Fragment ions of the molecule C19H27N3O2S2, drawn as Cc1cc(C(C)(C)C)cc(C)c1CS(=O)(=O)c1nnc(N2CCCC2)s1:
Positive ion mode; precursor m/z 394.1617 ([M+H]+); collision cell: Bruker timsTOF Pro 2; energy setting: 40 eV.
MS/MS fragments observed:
97.0767 34
102.0379 89
119.0864 67 C9H11+
133.1019 116
135.1174 20
147.1174 42 C11H15+
160.1257 57 C12H16+
168.0596 73
175.1489 999 C13H19+
315.1758 22
330.2004 369
CCS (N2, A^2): 192.0
